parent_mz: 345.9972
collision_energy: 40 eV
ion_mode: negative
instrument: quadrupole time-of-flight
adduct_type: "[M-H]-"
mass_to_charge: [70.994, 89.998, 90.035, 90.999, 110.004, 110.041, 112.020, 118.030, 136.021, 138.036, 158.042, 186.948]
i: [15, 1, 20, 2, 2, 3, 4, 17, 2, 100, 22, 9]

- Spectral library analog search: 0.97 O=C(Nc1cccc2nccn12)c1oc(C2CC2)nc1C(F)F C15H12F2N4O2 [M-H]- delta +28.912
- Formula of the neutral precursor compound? C13H9Cl2F2N3O2
- Precursor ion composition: C13H8Cl2F2N3O2-
- Library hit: 2-cyclopropyl-N-(3,5-dichloropyridin-2-yl)-4-(difluoromethyl)-1,3-oxazole-5-carboxamide
- Deduced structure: O=C(Nc1ncc(Cl)cc1Cl)c1oc(C2CC2)nc1C(F)F
